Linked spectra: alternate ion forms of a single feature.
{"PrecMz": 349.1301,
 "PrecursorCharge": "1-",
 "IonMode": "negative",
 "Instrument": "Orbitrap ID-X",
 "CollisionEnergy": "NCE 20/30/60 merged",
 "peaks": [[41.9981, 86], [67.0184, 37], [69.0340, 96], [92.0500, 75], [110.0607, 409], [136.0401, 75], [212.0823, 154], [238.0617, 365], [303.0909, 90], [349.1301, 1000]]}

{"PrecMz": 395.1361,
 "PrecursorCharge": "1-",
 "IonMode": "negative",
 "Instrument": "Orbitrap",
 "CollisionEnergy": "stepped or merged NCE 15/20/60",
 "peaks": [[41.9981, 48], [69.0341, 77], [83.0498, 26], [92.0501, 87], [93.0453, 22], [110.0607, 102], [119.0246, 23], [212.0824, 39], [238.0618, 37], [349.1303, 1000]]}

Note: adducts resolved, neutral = 350.1374 from 349.1301 as [M-H]-; 350.1379 from 395.1361 as [M+HCOO]-.
FORMULA: C19H18N4O3
FRAGMENTS: from the [M+HCOO]- precursor, 349.1303 C19H17N4O3-, 212.0824 C12H10N3O-, 110.0607 C6H8NO-, 92.0501 C6H6N-, 41.9981 CNO-
NAME: 3-[2-(3,5-dimethyl-1,2-oxazol-4-yl)acetamido]-N-(pyridin-2-yl)benzamide
SMILES: Cc1noc(C)c1CC(=O)Nc1cccc(C(=O)Nc2ccccn2)c1
